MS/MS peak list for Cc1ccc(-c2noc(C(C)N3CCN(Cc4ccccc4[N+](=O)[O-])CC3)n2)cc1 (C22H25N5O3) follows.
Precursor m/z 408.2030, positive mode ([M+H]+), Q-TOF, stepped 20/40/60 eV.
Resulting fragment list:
[
78.047 / 3 <C6H6+>
84.081 / 3 <C5H10N+>
97.076 / 5 <C5H9N2+>
100.076 / 3
111.092 / 3 <C6H11N2+>
112.100 / 9 <C6H12N2+>
131.061 / 4 <C8H7N2+>
136.040 / 6 <C7H6NO2+>
145.077 / 2 <C9H9N2+>
214.134 / 23 <C13H16N3+>
248.140 / 100 <C13H18N3O2+>
408.203 / 5 <C22H26N5O3+>
]
Ion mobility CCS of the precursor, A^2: 203.7
